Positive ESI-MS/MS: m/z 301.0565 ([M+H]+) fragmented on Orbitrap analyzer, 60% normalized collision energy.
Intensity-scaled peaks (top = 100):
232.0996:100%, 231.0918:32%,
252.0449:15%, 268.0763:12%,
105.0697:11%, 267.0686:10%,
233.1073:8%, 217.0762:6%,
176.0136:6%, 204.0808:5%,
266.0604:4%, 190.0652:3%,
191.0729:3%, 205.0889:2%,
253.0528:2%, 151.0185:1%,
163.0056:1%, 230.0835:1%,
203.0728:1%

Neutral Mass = 300.0488
Fragments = 217.0762 C15H9N2+; 204.0808 C15H10N+
Formula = C16H13ClN2S
Groups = aniline nitrogen, benzene ring, aryl chloride
Smiles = Cc1ccccc1C1=NCC(=S)Nc2ccc(Cl)cc21
Name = 7-chloro-5-(2-methylphenyl)-1,3-dihydro-2H-1,4-benzodiazepine-2-thione
